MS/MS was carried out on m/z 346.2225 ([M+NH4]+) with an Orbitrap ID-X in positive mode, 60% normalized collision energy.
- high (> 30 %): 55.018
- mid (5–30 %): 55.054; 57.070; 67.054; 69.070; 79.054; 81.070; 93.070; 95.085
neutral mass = 328.1886
formula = C17H28O6
fragments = 69.070 C5H9+, 55.054 C4H7+, 55.018 C3H3O+
diagnostic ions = 57.070 = butyl cation
rdbe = 4
class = Organic acids and derivatives > Carboxylic acids and derivatives > Tricarboxylic acids and derivatives
smiles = C(CCC)CCCCCCC(C(=O)O)C1(C(=O)O)CCC(=O)O1
name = Spiculisporic acid
